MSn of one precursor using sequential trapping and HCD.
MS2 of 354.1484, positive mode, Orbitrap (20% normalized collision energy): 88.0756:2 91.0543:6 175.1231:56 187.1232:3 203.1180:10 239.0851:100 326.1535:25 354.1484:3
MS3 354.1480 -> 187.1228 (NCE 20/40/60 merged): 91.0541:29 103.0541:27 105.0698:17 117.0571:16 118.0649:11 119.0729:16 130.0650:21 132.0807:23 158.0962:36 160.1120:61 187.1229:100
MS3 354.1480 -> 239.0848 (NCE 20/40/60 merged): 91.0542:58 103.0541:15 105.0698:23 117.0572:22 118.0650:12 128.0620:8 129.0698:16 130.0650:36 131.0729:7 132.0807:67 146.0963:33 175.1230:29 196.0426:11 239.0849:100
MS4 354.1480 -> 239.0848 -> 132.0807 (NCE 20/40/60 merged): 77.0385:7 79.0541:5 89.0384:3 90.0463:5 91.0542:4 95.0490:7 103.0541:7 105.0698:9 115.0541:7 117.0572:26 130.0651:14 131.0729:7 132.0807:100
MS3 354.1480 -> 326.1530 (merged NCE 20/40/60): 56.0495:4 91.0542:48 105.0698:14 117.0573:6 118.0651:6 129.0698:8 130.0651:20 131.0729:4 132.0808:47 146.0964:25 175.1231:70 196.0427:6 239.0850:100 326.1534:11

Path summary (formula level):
C16H24N3O4S+ -(C4H9NO4S)-> C12H15N2+
C16H24N3O4S+ -(C5H9NO2)-> C11H15N2O2S+ -(C2H5NO2S)-> C9H10N+
C16H24N3O4S+ -(CO)-> C15H24N3O3S+
What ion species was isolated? [M+H]+
Neutral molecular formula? C16H23N3O4S
Translate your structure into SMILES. O=C1NCCCN(S(=O)(=O)N2CCOCC2)C1Cc1ccccc1
What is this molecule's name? 3-benzyl-4-(morpholine-4-sulfonyl)-1,4-diazepan-2-one
